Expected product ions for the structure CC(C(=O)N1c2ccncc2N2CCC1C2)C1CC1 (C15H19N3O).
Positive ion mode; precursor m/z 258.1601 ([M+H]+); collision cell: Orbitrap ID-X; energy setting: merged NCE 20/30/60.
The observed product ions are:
162.1026:999 258.1603:846 133.0633:222 69.0696:96 55.0540:62 83.0852:51 41.0384:38 91.0539:33
